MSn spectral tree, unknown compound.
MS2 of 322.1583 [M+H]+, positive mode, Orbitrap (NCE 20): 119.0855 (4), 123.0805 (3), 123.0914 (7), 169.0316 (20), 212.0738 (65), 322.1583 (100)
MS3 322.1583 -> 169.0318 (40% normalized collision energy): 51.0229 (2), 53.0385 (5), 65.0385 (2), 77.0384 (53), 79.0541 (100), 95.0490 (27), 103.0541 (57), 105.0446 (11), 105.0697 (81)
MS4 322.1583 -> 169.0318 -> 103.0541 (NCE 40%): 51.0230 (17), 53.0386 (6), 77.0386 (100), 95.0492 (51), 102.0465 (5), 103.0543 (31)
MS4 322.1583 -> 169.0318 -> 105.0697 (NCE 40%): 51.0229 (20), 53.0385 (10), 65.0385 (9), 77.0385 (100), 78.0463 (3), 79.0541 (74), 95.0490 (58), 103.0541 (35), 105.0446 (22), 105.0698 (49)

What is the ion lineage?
C16H24N3O2S+ -(C8H15N3)-> C8H9O2S+ -(H2O2S)-> C8H7+
C16H24N3O2S+ -(C8H15N3)-> C8H9O2S+ -(O2S)-> C8H9+
Identify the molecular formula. C16H23N3O2S
Suggested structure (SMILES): Cc1ccc(C)c(S(=O)(=O)N(C)Cc2c(C)nn(C)c2C)c1
